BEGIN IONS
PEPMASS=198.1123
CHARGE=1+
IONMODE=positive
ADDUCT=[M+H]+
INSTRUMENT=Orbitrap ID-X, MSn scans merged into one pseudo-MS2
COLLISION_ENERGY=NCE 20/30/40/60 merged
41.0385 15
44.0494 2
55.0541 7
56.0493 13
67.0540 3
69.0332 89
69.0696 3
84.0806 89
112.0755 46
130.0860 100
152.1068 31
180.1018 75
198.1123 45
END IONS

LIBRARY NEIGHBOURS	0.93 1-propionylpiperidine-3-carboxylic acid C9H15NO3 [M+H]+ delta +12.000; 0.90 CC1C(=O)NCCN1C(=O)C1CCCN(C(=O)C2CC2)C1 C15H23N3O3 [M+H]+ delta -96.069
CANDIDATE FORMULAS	C8H17F2NS (+0.2 ppm), C10H15NO3 (-0.9 ppm), C5H16ClN5O (+3.5 ppm)
FORMULA	C10H15NO3
FRAGMENTS	180.1018 C10H14NO2+; 130.0860 C6H12NO2+; 112.0755 C6H10NO+; 84.0806 C5H10N+; 69.0332 C4H5O+
RDBE	4
SMILES	O=C(O)C1CCCN(C(=O)C2CC2)C1
